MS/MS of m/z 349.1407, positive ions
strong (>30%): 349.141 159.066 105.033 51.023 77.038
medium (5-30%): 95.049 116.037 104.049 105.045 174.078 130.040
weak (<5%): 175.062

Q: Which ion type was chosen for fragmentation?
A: [M+H]+
Q: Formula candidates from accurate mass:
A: C18H16N6O2 (-0.1 ppm), C10H17F5N6O2 (+0.3 ppm), C17H26ClFO2S (+2.3 ppm), C16H26FO3PS (+2.9 ppm), C13H26ClFO7 (-4.8 ppm); 44 CHNOPSFCl formulas within 5 ppm
Q: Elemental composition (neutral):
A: C18H16N6O2
Q: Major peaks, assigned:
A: 174.078 C8H8N5+, 116.037 C7H4N2+, 105.033 C7H5O+, 104.049 C7H6N+, 77.038 C6H5+
Q: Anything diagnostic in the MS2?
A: 105.033 = benzoyl, 77.038 = phenyl
Q: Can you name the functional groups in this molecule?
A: amide, benzene ring
Q: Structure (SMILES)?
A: CC(NC(=O)c1ccccc1)c1nc(-c2ccc3c(c2)nnn3C)no1
Q: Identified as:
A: N-{1-[3-(1-methyl-1H-1,2,3-benzotriazol-5-yl)-1,2,4-oxadiazol-5-yl]ethyl}benzamide
Q: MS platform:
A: Orbitrap ID-X, MSn scans merged into one pseudo-MS2
Q: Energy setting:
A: stepped or merged NCE 20/30/40/60
